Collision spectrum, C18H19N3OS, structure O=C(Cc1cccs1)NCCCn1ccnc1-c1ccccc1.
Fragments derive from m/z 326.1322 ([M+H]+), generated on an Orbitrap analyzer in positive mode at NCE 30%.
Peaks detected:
91.0539 33
97.0107 3 C5H5S+
125.0053 2 C6H5OS+
126.0369 5 C6H8NS+
133.0757 13
141.1020 3
145.0758 13 C9H9N2+
154.0315 3 C7H8NOS+
182.0634 100 C9H12NOS+
193.0794 4
219.0592 8
326.1329 14 C18H20N3OS+
